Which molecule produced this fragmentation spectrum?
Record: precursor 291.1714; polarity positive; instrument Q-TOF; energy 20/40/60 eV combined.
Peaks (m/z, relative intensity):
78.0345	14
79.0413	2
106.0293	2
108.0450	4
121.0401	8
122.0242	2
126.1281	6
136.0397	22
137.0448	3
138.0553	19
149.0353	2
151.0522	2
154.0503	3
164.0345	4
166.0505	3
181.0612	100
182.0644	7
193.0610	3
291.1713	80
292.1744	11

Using [M+H]+, the arithmetic 291.1714 - 1.0073 gives 290.1641 Da for M.
Of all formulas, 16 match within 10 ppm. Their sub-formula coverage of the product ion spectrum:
C16H22N2O3 +3.7 ppm, 89%
C14H24F2N2S +4.5 ppm, 61%
C11H23ClN6O +6.7 ppm, 55%
C10H23N6O2P +7.3 ppm, 69%
Record: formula C16H22N2O3; mass accuracy +3.7 ppm; RDBE 7; chosen by fragment support.
Assigned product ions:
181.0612 C8H9N2O3+, loss of C8H14
138.0553 C7H8NO2+, loss of C9H15NO
136.0397 C7H6NO2+, loss of C9H17NO
126.1281 C8H16N+, loss of C8H7NO3
121.0401 C6H5N2O+, loss of C10H18O2
108.0450 C6H6NO+, loss of C10H17NO2
78.0345 C5H4N+, loss of C11H19NO3
Product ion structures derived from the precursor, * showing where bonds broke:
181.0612 *NC(=O)c1cncc(C(=O)OC)c1
138.0553 *c1cncc(C(=O)OC)c1
136.0397 *c1cncc(C(=O)OC)c1
126.1281 *NCC1C(C)(C)C1(C)C
Hence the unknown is COC(=O)c1cncc(C(=O)NCC2C(C)(C)C2(C)C)c1, corresponding to C16H22N2O3.
